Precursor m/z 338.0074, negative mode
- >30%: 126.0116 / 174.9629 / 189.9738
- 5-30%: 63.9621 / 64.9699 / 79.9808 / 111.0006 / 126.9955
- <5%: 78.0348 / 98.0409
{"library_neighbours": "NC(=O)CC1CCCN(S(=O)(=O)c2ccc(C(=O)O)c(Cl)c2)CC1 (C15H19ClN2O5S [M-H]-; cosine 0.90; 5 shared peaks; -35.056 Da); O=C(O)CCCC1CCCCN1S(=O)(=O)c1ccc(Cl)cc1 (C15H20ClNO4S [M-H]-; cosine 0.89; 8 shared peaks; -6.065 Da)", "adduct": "[M-H]-", "formula": "C12H12ClF2NO4S", "fragments": "189.9738 C6H5ClNO2S-; 174.9629 C6H4ClO2S-; 111.0006 C6H4Cl-", "smiles": "O=S(=O)(NC1CCC(F)(F)C1)c1ccc(C(=O)O)cc1Cl", "instrument": "Orbitrap ID-X", "collision_energy": "NCE 60"}
